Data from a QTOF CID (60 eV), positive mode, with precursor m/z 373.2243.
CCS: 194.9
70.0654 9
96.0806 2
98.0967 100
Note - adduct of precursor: [M+H]+. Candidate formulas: C17H29FN4O4 (-0.7 ppm), C20H28N4O3 (+2.4 ppm), C19H32O7 (+6.0 ppm), C15H26F2N8O (-7.4 ppm); 49 CHNOPSFCl formulas within 10 ppm. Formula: C20H28N4O3. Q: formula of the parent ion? C20H29N4O3+. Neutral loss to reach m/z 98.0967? C14H17N3O3. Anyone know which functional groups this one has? amide, lactam, tertiary amine, benzene ring, piperidine. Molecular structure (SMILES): Cc1ccc(NC(=O)C2(C)CCNC2=O)cc1NC(=O)CN1CCCCC1. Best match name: 3-methyl-N-{4-methyl-3-[2-(piperidin-1-yl)acetamido]phenyl}-2-oxopyrrolidine-3-carboxamide.
